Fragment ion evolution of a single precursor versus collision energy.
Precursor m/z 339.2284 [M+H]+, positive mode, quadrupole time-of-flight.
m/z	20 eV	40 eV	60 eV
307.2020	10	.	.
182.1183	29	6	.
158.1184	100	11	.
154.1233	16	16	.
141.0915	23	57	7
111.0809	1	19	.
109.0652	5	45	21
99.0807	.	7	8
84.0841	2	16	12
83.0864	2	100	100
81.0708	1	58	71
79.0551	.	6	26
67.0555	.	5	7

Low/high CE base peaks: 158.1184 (C8H16NO2+) / 83.0864 (C6H11+).
Q: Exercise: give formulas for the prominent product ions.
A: 307.2020 C17H27N2O3+; 182.1183 C10H16NO2+; 158.1184 C8H16NO2+; 154.1233 C9H16NO+; 141.0915 C8H13O2+; 111.0809 C7H11O+; 109.0652 C7H9O+; 83.0864 C6H11+
Q: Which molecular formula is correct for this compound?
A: C18H30N2O4
Q: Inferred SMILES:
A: COC(=O)CC1(NC(=O)C(C)NC(=O)C2CCCCC2)CCCC1
